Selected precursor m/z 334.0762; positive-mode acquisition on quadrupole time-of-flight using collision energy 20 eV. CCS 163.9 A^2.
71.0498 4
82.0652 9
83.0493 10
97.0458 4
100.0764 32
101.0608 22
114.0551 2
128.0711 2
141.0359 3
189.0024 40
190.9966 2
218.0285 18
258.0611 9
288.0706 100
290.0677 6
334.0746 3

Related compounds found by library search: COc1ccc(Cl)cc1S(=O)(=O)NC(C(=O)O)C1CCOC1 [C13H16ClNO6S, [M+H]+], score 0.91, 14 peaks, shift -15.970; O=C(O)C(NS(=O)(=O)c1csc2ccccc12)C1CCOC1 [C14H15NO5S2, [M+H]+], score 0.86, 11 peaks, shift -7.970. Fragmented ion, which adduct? [M+H]+. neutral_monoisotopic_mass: 333.0682. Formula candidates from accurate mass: C13H16FNO6S (+2.1 ppm), C14H9F6N3 (-3.4 ppm), C14H17F2NO2S2 (+6.1 ppm), C13H13F2NO7 (+8.8 ppm); 77 CHNOPSFCl formulas within 10 ppm. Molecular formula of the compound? C13H16FNO6S. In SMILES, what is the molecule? COc1ccc(F)cc1S(=O)(=O)NC(C(=O)O)C1CCOC1.
